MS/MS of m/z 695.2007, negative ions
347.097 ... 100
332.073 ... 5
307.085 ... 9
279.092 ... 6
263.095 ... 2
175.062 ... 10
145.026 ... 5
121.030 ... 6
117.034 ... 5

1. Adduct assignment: [2M-H]-
2. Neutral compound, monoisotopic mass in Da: 348.1034
3. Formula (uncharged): C16H14F2N4O3
4. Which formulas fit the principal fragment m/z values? 121.030 C7H5O2-
5. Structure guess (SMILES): COc1cc(CNC(=O)c2ccc3[nH]nnc3c2)ccc1OC(F)F
6. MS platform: Bruker timsTOF Pro 2
7. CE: 60 eV
8. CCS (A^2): 250.4
